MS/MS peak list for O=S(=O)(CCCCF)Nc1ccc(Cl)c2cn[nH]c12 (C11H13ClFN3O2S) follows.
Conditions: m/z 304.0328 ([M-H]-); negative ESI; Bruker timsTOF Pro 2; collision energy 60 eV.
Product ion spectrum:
Ion m/z	I (%)
166.018	35
165.010	100
146.038	3
139.025	2
130.041	76
129.033	16
102.023	29
101.014	2
63.961	6
CCS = 232.8
